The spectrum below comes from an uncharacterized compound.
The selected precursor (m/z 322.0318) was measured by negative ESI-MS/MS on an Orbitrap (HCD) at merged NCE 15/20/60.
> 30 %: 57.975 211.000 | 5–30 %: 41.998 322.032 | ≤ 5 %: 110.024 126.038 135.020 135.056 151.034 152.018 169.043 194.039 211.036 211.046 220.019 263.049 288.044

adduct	[M-H]-
fragments	211.000 C8H7N2OS2-, 169.043 C7H9N2OS-, 110.024 C5H4NO2-, 57.975 CNS-, 41.998 CNO-
formula	C13H13N3O3S2
rdbe	9
smiles	Cc1sc(NC(=S)NC(=O)c2ccco2)c(C(N)=O)c1C
